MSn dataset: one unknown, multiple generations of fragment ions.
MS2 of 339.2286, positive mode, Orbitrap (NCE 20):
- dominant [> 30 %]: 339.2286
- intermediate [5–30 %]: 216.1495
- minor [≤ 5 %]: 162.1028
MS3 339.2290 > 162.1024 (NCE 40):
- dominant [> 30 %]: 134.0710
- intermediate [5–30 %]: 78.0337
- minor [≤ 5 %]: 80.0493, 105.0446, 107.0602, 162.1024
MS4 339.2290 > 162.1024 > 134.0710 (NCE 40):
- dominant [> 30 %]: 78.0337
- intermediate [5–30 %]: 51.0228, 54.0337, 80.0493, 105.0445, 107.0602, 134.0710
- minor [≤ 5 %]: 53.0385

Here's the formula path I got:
C19H27N6+ -(C10H15N3)-> C9H12N3+ -(C2H4)-> C7H8N3+
adduct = [M+H]+
formula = C19H26N6
name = N-[1-(6-cyclobutylpyrimidin-4-yl)piperidin-3-yl]-N,5-dimethylpyrimidin-2-amine
smiles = C1CCC(N(C)c2ncc(C)cn2)CN1c1cc(C2CCC2)ncn1
